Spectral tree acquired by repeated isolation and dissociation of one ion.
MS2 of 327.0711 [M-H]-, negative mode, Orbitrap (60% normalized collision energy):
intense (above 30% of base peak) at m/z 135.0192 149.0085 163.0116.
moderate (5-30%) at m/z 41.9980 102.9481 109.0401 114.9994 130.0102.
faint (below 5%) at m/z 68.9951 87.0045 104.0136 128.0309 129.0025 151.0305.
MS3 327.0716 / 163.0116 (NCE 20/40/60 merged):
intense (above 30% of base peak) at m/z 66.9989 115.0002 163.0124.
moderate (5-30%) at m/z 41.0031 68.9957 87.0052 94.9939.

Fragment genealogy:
C13H10F3N4O3-, minus C5H9FN2O3 gives C8HF2N2-
Which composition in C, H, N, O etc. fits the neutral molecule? C13H11F3N4O3
Deduced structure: FC(F)(F)c1ccc(=O)n(C(C)C(=O)Nc2ncccc2O)n1
